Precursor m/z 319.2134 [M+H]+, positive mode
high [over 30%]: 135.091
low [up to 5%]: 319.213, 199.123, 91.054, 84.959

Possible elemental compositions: C17H26N4O2 (+1.7 ppm), C14H27FN4O3 (-1.9 ppm), C15H31N2O3P (-3.5 ppm), C16H31ClN2O2 (-4.0 ppm), C12H27ClN8 (+4.4 ppm); 7 CHNOPSFCl formulas within 5 ppm. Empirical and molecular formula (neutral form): C17H26N4O2. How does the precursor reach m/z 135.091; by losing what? C9H16N2O2. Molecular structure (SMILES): n1(C)nc2c(c1CN1CCOC(C(=O)N3CCCC3)C1)CCC2. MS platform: Orbitrap ID-X. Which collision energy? 45% (normalized).
